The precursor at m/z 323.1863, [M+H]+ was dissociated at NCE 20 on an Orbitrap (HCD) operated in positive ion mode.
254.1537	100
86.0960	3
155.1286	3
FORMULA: C19H22N4O
FRAGMENTS: 254.1537 C17H20NO+
RDBE: 11
GROUPS: amide, benzene ring
SMILES: C(C)(C)C(Cn1ccnn1)NC(=O)Cc1cccc2ccccc12
